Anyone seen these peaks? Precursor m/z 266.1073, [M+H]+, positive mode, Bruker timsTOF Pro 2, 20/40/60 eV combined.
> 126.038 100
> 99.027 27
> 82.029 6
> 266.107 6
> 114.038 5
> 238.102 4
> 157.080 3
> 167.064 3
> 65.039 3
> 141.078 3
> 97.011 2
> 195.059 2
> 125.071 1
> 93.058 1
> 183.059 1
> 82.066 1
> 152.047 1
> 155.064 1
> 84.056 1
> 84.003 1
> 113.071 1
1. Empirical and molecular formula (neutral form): C11H15N5OS
2. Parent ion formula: C11H16N5OS+
3. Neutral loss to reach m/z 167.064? C3H5N3O
4. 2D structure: CCc1cnc(CN(C)C(=O)c2cnnn2C)s1
